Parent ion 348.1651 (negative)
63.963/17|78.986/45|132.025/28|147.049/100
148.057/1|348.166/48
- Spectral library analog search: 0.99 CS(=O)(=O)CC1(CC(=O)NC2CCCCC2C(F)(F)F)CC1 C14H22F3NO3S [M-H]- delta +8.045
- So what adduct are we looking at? [M-H]-
- Monoisotopic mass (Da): 349.1712
- Formulas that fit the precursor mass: C19H27NO3S (+3.5 ppm), C11H24ClN9O2 (-5.1 ppm), C16H31NO3S2 (-6.2 ppm), C13H28N5O2PS (+6.4 ppm), C10H26F2N5O4P (+9.5 ppm); 35 CHNOPSFCl formulas within 10 ppm
- What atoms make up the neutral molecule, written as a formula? C19H27NO3S
- Top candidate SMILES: CS(=O)(=O)CC1(CC(=O)NCC2(Cc3ccccc3)CCC2)CC1
- Instrument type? Bruker timsTOF Pro 2
- Collision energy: stepped 20/40/60 eV
- CCS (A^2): 186.5
